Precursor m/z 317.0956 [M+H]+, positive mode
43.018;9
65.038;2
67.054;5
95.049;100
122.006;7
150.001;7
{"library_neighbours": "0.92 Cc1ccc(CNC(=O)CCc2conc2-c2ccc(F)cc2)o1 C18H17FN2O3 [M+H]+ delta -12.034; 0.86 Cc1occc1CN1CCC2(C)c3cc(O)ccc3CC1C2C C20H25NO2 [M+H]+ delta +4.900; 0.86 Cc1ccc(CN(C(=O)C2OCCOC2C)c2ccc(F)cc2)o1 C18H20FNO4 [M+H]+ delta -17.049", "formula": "C16H16N2O3S", "fragments": "150.001 C7H4NOS+, 122.006 C6H4NS+, 95.049 C6H7O+, 67.054 C5H7+, 43.018 C2H3O+", "rdbe": "10", "smiles": "Cc1ccc(CN(C)C(=O)c2c(-c3cccs3)noc2C)o1", "instrument": "Orbitrap ID-X", "collision_energy": "NCE 60"}
